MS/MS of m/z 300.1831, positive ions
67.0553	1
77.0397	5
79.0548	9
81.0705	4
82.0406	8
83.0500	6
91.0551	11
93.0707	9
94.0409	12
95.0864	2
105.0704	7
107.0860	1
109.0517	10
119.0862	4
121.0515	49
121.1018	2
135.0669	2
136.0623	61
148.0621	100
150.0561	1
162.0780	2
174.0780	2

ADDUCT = [M+H]+
CANDIDATE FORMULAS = C14H26N3O2P (-1.5 ppm), C8H23ClFN9 (+3.1 ppm), C16H21N5O (+4.1 ppm), C12H27ClFN3O2 (-5.9 ppm), C13H27F2NO2S (+9.2 ppm); 15 CHNOPSFCl formulas within 10 ppm
FORMULA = C16H21N5O
SMILES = c1cn2cnnc2c(N2CC3(CCC3)C2C2CCOCC2)n1
INSTRUMENT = Bruker timsTOF Pro 2
COLLISION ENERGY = 40 eV
